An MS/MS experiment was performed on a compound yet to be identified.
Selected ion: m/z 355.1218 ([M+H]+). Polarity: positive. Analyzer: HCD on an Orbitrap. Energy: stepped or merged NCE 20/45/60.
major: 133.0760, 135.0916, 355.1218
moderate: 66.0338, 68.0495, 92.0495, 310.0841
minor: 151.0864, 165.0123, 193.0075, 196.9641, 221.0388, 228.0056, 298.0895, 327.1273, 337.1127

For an [M+H]+ ion, the uncharged species has mass 355.1218 - 1.0073 = 354.1145 Da.
Mass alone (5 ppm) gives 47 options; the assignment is C18H18N4O2S, error -1.5 ppm, RDBE 12.
Going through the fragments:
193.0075 C8H5N2O2S+, loss of C10H14N2
135.0916 C8H11N2+, loss of C10H8N2O2S
133.0760 C8H9N2+, loss of C10H10N2O2S
Substructure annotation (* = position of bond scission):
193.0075 *Oc1ccc2nc(NC(*)=O)sc2c1
135.0916 *c1cc(C)nc(C2CC2)n1
133.0760 *c1cc(C)nc(C2CC2)n1
Pretty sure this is CCOc1ccc2nc(NC(=O)c3cc(C)nc(C4CC4)n3)sc2c1 - formula checks out as C18H18N4O2S.
